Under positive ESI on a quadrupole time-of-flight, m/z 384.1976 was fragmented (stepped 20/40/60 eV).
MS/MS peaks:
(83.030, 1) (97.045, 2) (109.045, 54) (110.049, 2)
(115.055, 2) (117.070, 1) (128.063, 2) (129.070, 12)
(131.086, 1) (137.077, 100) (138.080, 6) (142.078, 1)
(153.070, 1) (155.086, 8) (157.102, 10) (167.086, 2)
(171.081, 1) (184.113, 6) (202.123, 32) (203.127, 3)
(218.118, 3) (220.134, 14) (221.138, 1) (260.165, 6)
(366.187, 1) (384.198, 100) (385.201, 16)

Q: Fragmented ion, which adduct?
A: [M+H]+
Q: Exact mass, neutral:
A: 383.1897
Q: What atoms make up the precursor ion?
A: C23H27FNO3+
Q: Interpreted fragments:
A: 155.086 C12H11+; 137.077 C9H10F+; 129.070 C10H9+; 109.045 C7H6F+
Q: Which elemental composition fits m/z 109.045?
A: C7H6F+
Q: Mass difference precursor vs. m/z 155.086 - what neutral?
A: C11H16FNO3
Q: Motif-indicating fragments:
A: 109.045 = fluorobenzyl
Q: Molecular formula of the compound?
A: C23H26FNO3
Q: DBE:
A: 11
Q: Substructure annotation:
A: carboxylic acid, amide, benzene ring, piperidine, aryl fluoride
Q: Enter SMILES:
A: CC(C)(C(=O)N1CCC(Cc2ccccc2C(=O)O)CC1)c1ccc(F)cc1
